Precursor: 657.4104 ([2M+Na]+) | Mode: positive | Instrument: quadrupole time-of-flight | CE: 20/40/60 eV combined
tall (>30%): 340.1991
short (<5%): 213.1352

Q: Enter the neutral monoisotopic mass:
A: 317.2103
Q: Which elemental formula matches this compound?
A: C18H27N3O2
Q: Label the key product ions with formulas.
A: 340.1991 C18H27N3NaO2+
